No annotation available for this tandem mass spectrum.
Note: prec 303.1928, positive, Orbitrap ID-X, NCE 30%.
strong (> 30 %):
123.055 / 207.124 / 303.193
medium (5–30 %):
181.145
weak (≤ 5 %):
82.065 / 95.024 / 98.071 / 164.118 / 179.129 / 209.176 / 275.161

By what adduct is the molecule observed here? [M+H]+. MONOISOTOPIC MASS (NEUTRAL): 302.1855. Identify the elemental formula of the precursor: C15H23N6O+. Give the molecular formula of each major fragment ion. 207.124 C10H15N4O+; 181.145 C9H17N4+; 179.129 C9H15N4+; 123.055 C6H7N2O+. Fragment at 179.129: C9H15N4+. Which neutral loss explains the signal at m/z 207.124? C5H8N2. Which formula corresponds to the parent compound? C15H22N6O. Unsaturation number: 8. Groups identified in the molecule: amide; piperidine; pyrazole. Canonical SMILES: CCn1cnnc1C1CCN(C(=O)c2ccnn2CC)CC1. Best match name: 1-(1-ETHYL-1H-PYRAZOLE-5-CARBONYL)-4-(4-ETHYL-4H-1,2,4-TRIAZOL-3-YL)PIPERIDINE.
